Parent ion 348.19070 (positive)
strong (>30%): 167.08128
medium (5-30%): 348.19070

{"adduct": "[M+H]+", "formula": "C18H25N3O4", "fragments": "167.08128 C8H11N2O2+", "smiles": "CCOc1nn(CC)cc1C(=O)NCCc1ccc(OC)c(OC)c1", "instrument": "Orbitrap ID-X", "collision_energy": "20% (normalized)"}
